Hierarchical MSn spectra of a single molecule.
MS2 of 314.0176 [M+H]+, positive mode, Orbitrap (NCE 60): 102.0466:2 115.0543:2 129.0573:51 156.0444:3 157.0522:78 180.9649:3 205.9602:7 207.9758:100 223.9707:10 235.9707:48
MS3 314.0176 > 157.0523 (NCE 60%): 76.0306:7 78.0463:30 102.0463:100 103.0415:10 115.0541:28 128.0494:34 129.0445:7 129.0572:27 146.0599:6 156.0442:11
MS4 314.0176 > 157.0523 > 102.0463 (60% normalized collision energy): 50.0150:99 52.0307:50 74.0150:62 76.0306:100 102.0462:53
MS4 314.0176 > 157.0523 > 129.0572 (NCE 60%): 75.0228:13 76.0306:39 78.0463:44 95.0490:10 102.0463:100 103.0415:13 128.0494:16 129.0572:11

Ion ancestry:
C16H13BrNO+ -(C6H6Br)-> C10H7NO+ -(C2HNO)-> C8H6+
C16H13BrNO+ -(C6H6Br)-> C10H7NO+ -(CO)-> C9H7N+
1. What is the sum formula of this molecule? C16H12BrNO
2. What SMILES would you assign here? O=c1[nH]c2ccc(Br)cc2cc1Cc1ccccc1
